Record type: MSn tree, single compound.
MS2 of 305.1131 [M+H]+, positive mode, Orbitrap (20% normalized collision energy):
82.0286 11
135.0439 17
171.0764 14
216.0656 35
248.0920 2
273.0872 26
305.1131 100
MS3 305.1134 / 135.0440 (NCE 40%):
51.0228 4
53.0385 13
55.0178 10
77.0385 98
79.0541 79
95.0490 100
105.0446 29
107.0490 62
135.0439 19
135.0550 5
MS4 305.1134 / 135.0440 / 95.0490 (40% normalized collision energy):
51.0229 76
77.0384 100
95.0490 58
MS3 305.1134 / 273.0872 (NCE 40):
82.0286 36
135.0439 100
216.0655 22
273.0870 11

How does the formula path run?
C15H17N2O5+, minus C7H10N2O3 gives C8H7O2+, minus C2O gives C6H7O+
C15H17N2O5+, minus CH4O gives C14H13N2O4+
Formula: C15H16N2O5
Smiles: COC(=O)c1cc(C)ccc1Oc1cc(=O)n(C)c(=O)n1C
